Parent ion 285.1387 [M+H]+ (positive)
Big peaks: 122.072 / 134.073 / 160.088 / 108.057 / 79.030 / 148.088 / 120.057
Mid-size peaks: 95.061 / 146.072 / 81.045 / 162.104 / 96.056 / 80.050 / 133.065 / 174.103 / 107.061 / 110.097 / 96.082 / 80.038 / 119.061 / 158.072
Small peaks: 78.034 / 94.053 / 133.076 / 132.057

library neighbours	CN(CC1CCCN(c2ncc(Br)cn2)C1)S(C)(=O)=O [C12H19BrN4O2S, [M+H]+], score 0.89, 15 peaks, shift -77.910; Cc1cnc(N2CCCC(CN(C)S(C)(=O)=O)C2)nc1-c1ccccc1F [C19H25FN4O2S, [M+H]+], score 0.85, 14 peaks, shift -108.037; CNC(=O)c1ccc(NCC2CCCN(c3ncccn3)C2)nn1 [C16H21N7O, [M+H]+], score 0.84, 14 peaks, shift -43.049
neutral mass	284.1307
formula	C12H20N4O2S
smiles	CN(CC1CCCN(c2ncccn2)C1)S(C)(=O)=O
instrument	Bruker timsTOF Pro 2
collision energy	60 eV
ccs	157.7
